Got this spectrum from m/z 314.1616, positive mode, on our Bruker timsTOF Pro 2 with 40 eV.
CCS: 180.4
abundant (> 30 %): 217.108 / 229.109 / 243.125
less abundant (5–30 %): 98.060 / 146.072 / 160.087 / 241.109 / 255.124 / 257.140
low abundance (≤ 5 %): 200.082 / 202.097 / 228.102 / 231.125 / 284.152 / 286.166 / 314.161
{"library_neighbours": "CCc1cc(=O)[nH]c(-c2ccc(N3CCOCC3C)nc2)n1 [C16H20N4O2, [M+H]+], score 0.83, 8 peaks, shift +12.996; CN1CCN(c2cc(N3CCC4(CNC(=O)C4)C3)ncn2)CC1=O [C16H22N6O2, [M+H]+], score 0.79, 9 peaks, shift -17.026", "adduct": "[M+H]+", "neutral_mass": "313.1539", "candidate_formulas": "C16H19N5O2 (+1.4 ppm), C8H24ClN9S (-6.6 ppm), C12H25ClFN3O3 (-8.1 ppm), C10H24ClN5O4 (+8.4 ppm), C9H24N5O5P (+9.0 ppm); 26 CHNOPSFCl formulas within 10 ppm", "formula": "C16H19N5O2", "precursor_ion": "C16H20N5O2+", "smiles": "CCc1cc(=O)[nH]c(-c2ccc(N3CCN(C)C(=O)C3)nc2)n1", "name": "6-ethyl-2-[6-(4-methyl-3-oxopiperazin-1-yl)pyridin-3-yl]-3,4-dihydropyrimidin-4-one"}
